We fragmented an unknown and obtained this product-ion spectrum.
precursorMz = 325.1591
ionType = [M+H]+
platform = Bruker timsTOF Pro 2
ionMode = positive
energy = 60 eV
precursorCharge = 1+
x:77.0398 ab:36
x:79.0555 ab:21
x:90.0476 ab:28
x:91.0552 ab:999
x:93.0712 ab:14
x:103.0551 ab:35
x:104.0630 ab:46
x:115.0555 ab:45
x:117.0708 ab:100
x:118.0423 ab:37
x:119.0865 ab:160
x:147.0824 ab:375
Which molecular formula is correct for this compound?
C16H24N2O3S
Best-matching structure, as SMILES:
CCCc1ccc(C(=O)N2CCCC(S(=O)(=O)NC)C2)cc1
